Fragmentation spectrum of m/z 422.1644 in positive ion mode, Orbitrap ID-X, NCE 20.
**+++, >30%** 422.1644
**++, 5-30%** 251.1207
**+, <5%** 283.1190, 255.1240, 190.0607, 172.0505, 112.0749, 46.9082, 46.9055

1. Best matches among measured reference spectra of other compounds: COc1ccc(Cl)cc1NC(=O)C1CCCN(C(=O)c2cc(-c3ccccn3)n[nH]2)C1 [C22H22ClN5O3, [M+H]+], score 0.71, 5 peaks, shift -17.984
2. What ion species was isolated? [M+H]+
3. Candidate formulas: C22H23N5O2S (-0.3 ppm), C12H27ClF2N7O3P (+0.4 ppm), C14H27N7O4S2 (+1.3 ppm), C11H26ClF2N9O2S (-3.7 ppm), C19H21F6N3O (-4.2 ppm); 77 CHNOPSFCl formulas within 5 ppm
4. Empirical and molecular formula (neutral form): C22H23N5O2S
5. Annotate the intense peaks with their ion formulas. 283.1190 C15H15N4O2+, 251.1207 C13H19N2OS+
6. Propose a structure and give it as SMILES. S(C)c1cccc(NC(=O)C2CCN(C(=O)c3cc(-c4ccncc4)n[nH]3)CC2)c1
7. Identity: N-[3-(METHYLSULFANYL)PHENYL]-1-[5-(PYRIDIN-4-YL)-1H-PYRAZOLE-3-CARBONYL]PIPERIDINE-4-CARBOXAMIDE
